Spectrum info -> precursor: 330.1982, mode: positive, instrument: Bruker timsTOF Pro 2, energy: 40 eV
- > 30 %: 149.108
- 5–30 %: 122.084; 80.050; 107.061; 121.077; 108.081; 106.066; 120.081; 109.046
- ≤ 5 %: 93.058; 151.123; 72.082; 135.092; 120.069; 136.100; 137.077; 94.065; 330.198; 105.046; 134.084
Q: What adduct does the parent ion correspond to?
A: [M+H]+
Q: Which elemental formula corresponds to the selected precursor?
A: C19H25FN3O+
Q: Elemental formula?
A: C19H24FN3O
Q: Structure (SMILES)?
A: CCC(c1ccncc1)N(C)C(=O)NC(C)Cc1ccc(F)cc1
Q: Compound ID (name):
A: 3-[1-(4-fluorophenyl)propan-2-yl]-1-methyl-1-[1-(pyridin-4-yl)propyl]urea
